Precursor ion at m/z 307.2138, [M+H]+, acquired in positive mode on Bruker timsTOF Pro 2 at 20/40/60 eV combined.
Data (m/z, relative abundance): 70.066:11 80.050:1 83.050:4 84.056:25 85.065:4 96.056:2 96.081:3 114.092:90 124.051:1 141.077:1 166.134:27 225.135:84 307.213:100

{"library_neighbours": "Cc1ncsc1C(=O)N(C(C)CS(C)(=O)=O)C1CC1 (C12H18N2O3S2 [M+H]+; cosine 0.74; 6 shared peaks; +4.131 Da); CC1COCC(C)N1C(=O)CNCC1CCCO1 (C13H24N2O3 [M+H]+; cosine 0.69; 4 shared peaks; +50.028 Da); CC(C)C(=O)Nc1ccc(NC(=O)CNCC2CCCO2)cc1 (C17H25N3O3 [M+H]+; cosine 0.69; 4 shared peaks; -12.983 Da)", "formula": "C16H26N4O2", "fragments": "225.135 C10H17N4O2+; 166.134 C9H16N3+; 114.092 C6H12NO+; 96.081 C6H10N+; 85.065 C5H9O+; 84.056 C3H6N3+; 83.050 C5H7O+; 70.066 C4H8N+", "smiles": "O=C(CNCC1CCCO1)Nc1ccnn1C1CCCCC1", "name": "N-(1-cyclohexyl-1H-pyrazol-5-yl)-2-{[(oxolan-2-yl)methyl]amino}acetamide"}
